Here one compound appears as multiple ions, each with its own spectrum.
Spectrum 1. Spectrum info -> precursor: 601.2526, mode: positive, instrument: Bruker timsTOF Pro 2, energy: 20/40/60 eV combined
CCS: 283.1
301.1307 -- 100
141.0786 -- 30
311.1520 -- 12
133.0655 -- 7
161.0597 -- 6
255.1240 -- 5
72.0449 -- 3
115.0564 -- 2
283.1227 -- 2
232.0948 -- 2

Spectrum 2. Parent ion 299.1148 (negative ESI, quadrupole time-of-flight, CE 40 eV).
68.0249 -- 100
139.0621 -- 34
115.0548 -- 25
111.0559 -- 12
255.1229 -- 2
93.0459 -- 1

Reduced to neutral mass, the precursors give 300.1227 from 601.2526 as [2M+H]+, 300.1221 from 299.1148 as [M-H]-.
Formula	C15H16N4O3
Fragments	from the [M-H]- precursor, 139.0621 C5H7N4O-; 115.0548 C9H7-; 68.0249 C2H2N3-
Smiles	O=C(CCn1ccnn1)NC1CC(C(=O)O)c2ccccc21
